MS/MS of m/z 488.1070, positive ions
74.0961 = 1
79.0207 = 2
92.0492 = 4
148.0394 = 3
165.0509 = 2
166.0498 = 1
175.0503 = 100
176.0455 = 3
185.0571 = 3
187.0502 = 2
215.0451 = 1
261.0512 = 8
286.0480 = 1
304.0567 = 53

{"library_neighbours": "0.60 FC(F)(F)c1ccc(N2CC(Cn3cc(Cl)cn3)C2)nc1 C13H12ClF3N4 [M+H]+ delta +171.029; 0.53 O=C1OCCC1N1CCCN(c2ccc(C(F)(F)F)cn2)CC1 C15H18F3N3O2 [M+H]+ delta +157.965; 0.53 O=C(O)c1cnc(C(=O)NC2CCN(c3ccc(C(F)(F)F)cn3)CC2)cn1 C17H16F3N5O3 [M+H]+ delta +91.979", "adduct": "[M+H]+", "candidate_formulas": "C23H16F3N3O6 (+1.2 ppm), C16H23ClFN3O11 (-1.6 ppm), C27H19FNO5P (+2.5 ppm), C31H18ClNO3 (+4.5 ppm), C30H18NO4P (+4.9 ppm); 216 CHNOPSFCl formulas within 5 ppm", "formula": "C23H16F3N3O6", "smiles": "Cn1c(=O)oc2cc(-n3cc(C(=O)O)c(=O)n(C4CCc5c4cccc5C(F)(F)F)c3=O)ccc21", "name": "Fulacimstat", "instrument": "Orbitrap ID-X", "collision_energy": "merged NCE 15/20/60"}
